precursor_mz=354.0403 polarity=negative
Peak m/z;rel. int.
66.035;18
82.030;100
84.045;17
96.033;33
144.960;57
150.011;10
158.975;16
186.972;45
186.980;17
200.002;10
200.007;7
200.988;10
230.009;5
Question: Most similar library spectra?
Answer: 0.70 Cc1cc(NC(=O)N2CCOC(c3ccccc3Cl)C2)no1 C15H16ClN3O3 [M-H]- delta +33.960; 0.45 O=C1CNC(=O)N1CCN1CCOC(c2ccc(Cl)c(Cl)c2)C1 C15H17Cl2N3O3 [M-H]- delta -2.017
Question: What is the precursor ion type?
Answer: [M-H]-
Question: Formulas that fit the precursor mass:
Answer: C21H9NO5 (-1.4 ppm), C15H15Cl2N3O3 (-4.1 ppm), C15H14ClNO7 (+4.8 ppm), C13H11ClF5N3O (-9.9 ppm); 128 CHNOPSFCl formulas within 10 ppm
Question: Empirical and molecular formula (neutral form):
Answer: C15H15Cl2N3O3
Question: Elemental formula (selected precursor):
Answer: C15H14Cl2N3O3-
Question: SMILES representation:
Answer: Cc1cc(NC(=O)N2CCOC(c3ccc(Cl)c(Cl)c3)C2)no1
Question: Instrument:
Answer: Bruker timsTOF Pro 2
Question: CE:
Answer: 60 eV
Question: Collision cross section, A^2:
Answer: 186.8
